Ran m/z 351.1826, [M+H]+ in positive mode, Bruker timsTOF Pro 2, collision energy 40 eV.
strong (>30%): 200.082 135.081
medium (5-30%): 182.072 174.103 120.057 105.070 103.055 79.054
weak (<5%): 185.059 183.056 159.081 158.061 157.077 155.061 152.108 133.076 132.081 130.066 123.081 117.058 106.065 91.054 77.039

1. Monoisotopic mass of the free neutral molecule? 350.1743
2. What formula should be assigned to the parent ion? C20H23N4O2+
3. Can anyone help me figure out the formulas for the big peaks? 200.082 C11H10N3O+, 135.081 C9H11O+, 105.070 C8H9+
4. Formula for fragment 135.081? C9H11O+
5. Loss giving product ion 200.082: C9H13NO
6. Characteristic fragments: 77.039 = phenyl
7. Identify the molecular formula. C20H22N4O2
8. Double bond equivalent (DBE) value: 12
9. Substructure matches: methoxy, urea, benzene ring, pyrazole
10. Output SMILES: COc1cccc(CCNC(=O)Nc2nn(C)cc2-c2ccccc2)c1
11. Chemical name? 1-[2-(3-methoxyphenyl)ethyl]-3-(1-methyl-4-phenyl-1H-pyrazol-3-yl)urea
